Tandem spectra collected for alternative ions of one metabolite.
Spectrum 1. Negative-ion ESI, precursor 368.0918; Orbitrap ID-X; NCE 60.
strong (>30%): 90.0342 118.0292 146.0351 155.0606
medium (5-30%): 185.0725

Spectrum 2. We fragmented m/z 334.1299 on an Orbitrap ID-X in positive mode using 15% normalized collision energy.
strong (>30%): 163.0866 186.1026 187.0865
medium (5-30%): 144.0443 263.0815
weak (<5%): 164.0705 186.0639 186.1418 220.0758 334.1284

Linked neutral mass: 333.1224 from 368.0918 as [M+Cl]-; 333.1226 from 334.1299 as [M+H]+
{"formula": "C18H15N5O2", "fragments": "from the [M+H]+ precursor, 187.0865 C11H11N2O+, 144.0443 C9H6NO+", "smiles": "[nH]1cc(C(=O)NCCn2nnc3ccccc3c2=O)c2ccccc12"}
